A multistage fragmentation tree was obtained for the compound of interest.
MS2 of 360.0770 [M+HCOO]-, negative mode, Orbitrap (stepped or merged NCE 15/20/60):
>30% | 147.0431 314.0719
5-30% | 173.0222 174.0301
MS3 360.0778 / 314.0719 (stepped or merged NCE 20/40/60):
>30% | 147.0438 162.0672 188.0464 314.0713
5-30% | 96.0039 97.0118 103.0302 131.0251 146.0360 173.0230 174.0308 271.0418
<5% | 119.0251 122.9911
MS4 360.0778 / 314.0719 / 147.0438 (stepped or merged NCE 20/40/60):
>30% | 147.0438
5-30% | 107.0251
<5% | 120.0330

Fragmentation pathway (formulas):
C15H14N5O4S-, minus CH2O2 gives C14H12N5O2S-
1. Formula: C14H13N5O2S
2. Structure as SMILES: COc1cc(NC(=O)Cc2cccs2)cc(-n2cnnn2)c1
